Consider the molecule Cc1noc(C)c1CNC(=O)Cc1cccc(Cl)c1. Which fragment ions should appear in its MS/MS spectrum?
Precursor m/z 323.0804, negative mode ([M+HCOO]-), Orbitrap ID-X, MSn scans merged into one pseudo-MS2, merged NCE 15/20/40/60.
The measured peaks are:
41.9983	111
44.9978	722
125.0163	999
277.0750	406
